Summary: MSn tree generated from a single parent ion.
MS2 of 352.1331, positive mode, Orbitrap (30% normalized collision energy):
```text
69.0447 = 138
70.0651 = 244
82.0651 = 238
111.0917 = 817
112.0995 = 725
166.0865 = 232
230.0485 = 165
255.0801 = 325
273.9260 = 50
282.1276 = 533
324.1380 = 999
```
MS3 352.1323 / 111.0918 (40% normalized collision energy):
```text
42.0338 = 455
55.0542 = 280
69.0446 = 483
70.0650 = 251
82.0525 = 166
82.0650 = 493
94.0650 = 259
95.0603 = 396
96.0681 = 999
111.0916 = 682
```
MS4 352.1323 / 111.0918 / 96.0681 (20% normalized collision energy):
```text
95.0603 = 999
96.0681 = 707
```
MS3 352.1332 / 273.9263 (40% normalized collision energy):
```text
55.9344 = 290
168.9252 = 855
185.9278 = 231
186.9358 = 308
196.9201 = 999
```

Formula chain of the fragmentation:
C16H22N3O4S+, minus C10H11NO4S gives C6H11N2+, minus CH3 gives C5H8N2+
adduct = [M+H]+
formula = C16H21N3O4S
smiles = CC(=O)Nc1cc(S(=O)(=O)N2CCN(C3CC3)C(=O)C2)ccc1C
